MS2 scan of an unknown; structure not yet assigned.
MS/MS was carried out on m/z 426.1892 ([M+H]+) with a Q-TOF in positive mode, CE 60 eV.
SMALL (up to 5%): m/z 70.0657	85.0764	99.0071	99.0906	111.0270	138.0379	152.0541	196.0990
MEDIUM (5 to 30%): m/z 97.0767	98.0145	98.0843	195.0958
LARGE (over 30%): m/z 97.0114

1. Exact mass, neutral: 425.1807
2. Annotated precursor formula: C20H32N3O3S2+
3. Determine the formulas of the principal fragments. 195.0958 C10H15N2S+; 97.0767 C5H9N2+; 97.0114 C5H5S+
4. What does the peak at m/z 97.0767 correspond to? C5H9N2+
5. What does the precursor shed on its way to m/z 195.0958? C10H17NO3S
6. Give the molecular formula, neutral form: C20H31N3O3S2
7. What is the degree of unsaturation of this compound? 7
8. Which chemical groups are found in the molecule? amide; tertiary amine; piperazine; thiophene
9. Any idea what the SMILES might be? O=C(CN1CCN(Cc2ccsc2)CC1)N(C1CCCC1)C1CCS(=O)(=O)C1
